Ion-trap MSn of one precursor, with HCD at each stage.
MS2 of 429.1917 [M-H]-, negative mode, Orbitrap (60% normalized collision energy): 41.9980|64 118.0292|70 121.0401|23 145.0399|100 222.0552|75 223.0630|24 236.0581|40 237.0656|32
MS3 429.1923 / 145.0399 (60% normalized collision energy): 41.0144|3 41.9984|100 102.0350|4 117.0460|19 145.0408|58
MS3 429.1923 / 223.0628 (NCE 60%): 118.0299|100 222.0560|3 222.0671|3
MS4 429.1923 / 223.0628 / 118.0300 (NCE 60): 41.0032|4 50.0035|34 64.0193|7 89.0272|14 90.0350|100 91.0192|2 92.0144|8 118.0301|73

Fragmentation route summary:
C25H25N4O3-, minus C17H20N2O2 gives C8H5N2O-
C25H25N4O3-, minus C13H18O2 gives C12H7N4O-, minus C5H3N3 gives C7H4NO-
Formula: C25H26N4O3
Smiles: CCCCCOc1ccc(C2Nc3ccccc3C(=O)N2NC(=O)c2ccncc2)cc1
Name: N-(4-oxo-2-[4-(pentyloxy)phenyl]-1,4-dihydro-3(2H)-quinazolinyl)isonicotinamide
